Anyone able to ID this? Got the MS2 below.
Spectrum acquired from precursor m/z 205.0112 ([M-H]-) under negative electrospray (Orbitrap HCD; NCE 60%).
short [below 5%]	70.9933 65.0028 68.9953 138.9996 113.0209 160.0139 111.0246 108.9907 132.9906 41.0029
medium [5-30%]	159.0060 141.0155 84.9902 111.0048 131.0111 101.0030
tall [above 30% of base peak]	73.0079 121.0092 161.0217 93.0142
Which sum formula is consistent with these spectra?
C8H5F3O3
Which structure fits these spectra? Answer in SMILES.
O=C(O)c1cc(O)cc(C(F)(F)F)c1
